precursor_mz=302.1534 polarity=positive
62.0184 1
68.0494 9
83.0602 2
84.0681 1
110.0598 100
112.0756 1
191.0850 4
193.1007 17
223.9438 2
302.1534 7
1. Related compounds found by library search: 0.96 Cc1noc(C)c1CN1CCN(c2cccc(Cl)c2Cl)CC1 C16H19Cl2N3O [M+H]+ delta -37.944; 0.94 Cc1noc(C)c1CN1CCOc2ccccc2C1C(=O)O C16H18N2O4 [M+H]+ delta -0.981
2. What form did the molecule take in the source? [M+H]+
3. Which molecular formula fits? C13H23N3O3S
4. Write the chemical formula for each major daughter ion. 193.1007 C7H17N2O2S+, 191.0850 C7H15N2O2S+, 110.0598 C6H8NO+, 68.0494 C4H6N+
5. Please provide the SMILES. CCCS(=O)(=O)N1CCN(Cc2c(C)noc2C)CC1
6. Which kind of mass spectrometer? Orbitrap ID-X
7. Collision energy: NCE 20
